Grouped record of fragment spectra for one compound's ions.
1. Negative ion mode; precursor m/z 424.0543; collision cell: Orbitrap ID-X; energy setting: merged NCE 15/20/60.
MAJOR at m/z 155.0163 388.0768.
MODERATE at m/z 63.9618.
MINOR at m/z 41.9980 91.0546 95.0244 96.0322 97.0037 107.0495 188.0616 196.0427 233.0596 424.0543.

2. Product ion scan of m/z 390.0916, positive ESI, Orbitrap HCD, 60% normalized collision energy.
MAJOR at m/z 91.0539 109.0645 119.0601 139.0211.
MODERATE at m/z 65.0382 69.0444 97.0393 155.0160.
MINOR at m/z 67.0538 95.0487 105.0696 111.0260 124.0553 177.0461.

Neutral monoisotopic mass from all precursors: 389.0849 from 424.0543 as [M+Cl]-, 389.0843 from 390.0916 as [M+H]+.
FORMULA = C18H16FN3O4S
FRAGMENTS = from the [M+H]+ precursor, 155.0160 C7H7O2S+, 139.0211 C7H7OS+, 97.0393 C4H5N2O+, 91.0539 C7H7+, 69.0444 C3H5N2+
SMILES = Cc1ccc(S(=O)(=O)n2ccn(CC(=O)Nc3cccc(F)c3)c2=O)cc1
